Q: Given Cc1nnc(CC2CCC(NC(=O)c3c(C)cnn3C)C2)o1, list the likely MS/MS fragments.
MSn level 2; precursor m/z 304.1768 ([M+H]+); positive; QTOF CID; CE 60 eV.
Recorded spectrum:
ms2 <- data.frame(mz = c(95.061, 97.077, 123.056),
  intensity = c(6, 6, 100),
  ion = c("C5H7N2+", "C5H9N2+", "C6H7N2O+"))
CCS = 171.8
